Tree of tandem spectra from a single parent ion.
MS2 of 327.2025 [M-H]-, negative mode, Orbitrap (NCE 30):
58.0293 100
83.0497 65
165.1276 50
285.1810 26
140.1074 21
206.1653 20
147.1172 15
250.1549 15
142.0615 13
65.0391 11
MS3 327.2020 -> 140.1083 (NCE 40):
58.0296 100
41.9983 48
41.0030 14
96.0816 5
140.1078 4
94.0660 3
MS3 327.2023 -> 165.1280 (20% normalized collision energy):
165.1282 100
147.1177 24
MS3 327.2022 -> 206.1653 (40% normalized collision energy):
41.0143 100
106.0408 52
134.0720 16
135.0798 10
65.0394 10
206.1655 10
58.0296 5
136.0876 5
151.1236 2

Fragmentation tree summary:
C15H27N4O4- -(C7H13N3O3)-> C8H14NO-
C15H27N4O4- -(C4H10N4O3)-> C11H17O-
C15H27N4O4- -(C3H7NO4)-> C12H20N3-
Anyone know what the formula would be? C15H28N4O4
Name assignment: Peramivir
Please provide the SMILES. CCC(CC)C(NC(C)=O)C1C(N=C(N)N)CC(C(=O)O)C1O
